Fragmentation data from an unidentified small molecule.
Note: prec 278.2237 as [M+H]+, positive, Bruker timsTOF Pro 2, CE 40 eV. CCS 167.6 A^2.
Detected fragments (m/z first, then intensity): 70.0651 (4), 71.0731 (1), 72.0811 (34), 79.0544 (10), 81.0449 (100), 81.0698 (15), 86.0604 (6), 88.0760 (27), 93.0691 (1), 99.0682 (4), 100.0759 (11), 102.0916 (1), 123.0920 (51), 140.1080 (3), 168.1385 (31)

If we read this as [M+H]+, the neutral should be 278.2237 - 1.0073 = 277.2164 Da.
Of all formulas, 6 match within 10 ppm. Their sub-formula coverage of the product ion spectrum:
C13H28FN3O2 -0.5 ppm, 30%
C14H32NO2P -2.3 ppm, 30%
C16H27N3O +3.6 ppm, 100%
Record: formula C16H27N3O; mass accuracy +3.6 ppm; RDBE 5; chosen by fragment support.
Consistent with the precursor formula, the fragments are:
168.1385 C10H18NO+, loss of C6H10N2
123.0920 C7H11N2+, loss of C9H17NO
88.0760 C4H10NO+, loss of C12H18N2
81.0449 C4H5N2+, loss of C12H23NO
72.0811 C4H10N+, loss of C12H18N2O
The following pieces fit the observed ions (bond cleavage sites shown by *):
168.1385 *CN1CCOCC(C2CCC2)C1
123.0920 *Cc1nccn1C(C)C
81.0449 *Cc1nccn1*
Top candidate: 6-cyclobutyl-4-{[1-(propan-2-yl)-1H-imidazol-2-yl]methyl}-1,4-oxazepane, C16H27N3O, SMILES N1(Cc2nccn2C(C)C)CCOCC(C2CCC2)C1
Exact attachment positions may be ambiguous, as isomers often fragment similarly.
